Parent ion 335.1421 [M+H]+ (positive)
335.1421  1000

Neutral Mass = 334.1351
Formula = C17H22N2O3S
Smiles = CCOc1ccc(C(C)(C)C)cc1S(=O)(=O)Nc1ccncc1
Instrument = Orbitrap ID-X
Collision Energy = NCE 20
